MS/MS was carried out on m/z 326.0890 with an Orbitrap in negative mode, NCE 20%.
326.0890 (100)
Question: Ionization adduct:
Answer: [M-H]-
Question: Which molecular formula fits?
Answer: C15H21NO3S2
Question: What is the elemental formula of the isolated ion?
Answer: C15H20NO3S2-
